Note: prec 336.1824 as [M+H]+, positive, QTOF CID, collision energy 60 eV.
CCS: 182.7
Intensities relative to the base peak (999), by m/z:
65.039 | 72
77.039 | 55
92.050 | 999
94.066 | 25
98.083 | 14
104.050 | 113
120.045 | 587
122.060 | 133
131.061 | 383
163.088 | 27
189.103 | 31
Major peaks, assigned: 131.061 C8H7N2+, 120.045 C7H6NO+, 92.050 C6H6N+. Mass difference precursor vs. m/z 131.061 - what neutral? C11H15N3O. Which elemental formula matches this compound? C19H21N5O. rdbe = 12. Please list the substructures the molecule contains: amide; tertiary amine; benzene ring; pyridine; piperazine; imidazole. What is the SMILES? Cc1cncc(C(=O)N2CCN(Cc3nc4ccccc4[nH]3)CC2)c1.
